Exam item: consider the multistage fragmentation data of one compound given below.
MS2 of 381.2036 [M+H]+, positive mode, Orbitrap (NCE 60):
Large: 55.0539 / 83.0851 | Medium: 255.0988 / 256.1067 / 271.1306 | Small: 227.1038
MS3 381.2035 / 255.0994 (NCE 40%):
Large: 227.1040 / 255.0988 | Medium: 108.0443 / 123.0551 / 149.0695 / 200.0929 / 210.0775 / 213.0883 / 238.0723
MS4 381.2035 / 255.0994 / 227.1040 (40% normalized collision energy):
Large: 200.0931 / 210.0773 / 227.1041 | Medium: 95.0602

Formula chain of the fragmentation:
C20H25N6O2+, minus C8H14O gives C12H11N6O+, minus CO gives C11H11N6+
{"formula": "C20H24N6O2", "smiles": "COc1ccc(Nc2ncnc3c2cnn3C)cc1NC(=O)C1CCCCC1"}
